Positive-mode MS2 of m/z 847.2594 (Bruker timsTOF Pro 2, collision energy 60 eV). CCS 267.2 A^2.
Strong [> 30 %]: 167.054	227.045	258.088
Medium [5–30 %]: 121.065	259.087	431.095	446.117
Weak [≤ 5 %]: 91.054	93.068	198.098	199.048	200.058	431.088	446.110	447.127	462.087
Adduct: [2M+H]+
Formula: C22H21N3O4S
Rdbe: 14
Smiles: CC(c1ccc(S(C)=O)cc1)N(C)C(=O)Cn1cnc2c(oc3ccccc32)c1=O
